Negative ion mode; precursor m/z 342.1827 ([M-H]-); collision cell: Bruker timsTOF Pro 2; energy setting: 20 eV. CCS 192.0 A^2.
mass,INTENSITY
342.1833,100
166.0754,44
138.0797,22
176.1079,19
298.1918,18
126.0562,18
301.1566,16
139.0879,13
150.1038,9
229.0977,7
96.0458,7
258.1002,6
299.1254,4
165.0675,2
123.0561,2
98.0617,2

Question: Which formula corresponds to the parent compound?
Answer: C19H25N3O3
Question: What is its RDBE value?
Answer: 9
Question: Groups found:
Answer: methoxy, urea, benzene ring, pyrrolidine
Question: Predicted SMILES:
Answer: COc1ccc(C2CCN(C(=O)Nc3c(C)noc3C(C)C)C2)cc1
